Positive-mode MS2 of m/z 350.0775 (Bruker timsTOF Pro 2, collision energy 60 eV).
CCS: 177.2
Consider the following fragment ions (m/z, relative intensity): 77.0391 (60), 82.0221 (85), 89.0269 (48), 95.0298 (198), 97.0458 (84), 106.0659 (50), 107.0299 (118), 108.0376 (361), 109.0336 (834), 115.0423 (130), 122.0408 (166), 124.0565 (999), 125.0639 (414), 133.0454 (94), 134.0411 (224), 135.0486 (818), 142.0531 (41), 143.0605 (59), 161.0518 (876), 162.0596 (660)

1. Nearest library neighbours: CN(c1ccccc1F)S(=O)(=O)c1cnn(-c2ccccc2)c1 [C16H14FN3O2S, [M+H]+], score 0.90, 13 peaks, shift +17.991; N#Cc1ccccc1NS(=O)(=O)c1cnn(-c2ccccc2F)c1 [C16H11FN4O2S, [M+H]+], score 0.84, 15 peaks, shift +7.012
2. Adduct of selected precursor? [M+H]+
3. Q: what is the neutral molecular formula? C16H13F2N3O2S
4. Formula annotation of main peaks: 143.0605 C9H7N2+; 77.0391 C6H5+
5. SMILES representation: c1cccc(F)c1-n1cc(S(=O)(=O)Nc2cc(C)ccc2F)cn1
6. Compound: N-(2-fluoro-5-methylphenyl)-1-(2-fluorophenyl)-1H-pyrazole-4-sulfonamide
